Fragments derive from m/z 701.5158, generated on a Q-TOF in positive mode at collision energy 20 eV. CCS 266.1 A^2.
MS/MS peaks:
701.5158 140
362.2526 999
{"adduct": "[2M+Na]+", "formula": "C17H33N5O2", "fragments": "362.2526 C17H33N5NaO2+"}
